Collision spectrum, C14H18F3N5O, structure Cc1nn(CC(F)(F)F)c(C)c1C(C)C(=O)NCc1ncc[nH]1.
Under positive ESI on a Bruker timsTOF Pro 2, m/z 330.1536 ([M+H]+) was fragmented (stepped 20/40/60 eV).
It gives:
+ (<5%)	121.076 [C7H9N2+]; 165.083 [C9H10FN2+]; 185.089; 232.106 [C10H13F3N3+]
++ (5-30%)	81.045 [C4H5N2+]; 98.072 [C4H8N3+]; 122.084; 124.037; 135.092 [C8H11N2+]; 250.117 [C10H15F3N3O+]
+++ (>30%)	205.095 [C9H12F3N2+]; 330.154 [C14H19F3N5O+]
CCS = 174.6
